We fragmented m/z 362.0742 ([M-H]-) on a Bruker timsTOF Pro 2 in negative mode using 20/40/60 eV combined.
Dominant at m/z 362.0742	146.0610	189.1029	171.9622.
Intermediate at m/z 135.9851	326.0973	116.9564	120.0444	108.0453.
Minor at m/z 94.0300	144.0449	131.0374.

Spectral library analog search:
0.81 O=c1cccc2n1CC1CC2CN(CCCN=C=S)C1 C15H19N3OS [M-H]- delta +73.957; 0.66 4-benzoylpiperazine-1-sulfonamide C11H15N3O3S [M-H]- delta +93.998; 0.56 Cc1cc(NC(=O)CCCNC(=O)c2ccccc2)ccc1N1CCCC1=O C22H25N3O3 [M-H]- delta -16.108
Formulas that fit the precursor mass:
C12H21ClF2NO5P (+0.2 ppm), C17H18ClN3O2S (+1.8 ppm), C13H16F3N5S2 (+4.3 ppm), C14H13F4N3O4 (-7.6 ppm); 114 CHNOPSFCl formulas within 10 ppm
Neutral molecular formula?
C17H18ClN3O2S
Parent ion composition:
C17H17ClN3O2S-
What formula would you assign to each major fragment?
326.0973 C17H16N3O2S-; 189.1029 C11H13N2O-; 171.9622 C6H3ClNOS-; 146.0610 C9H8NO-; 135.9851 C6H2NOS-; 120.0444 C7H6NO-; 116.9564 C4H2ClS-; 108.0453 C6H6NO-
Identify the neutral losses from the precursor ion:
ClH (hydrogen chloride) to 326.0973
Translate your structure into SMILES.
O=C(NCc1ccc(Cl)s1)N1CC2CC(C1)c1cccc(=O)n1C2
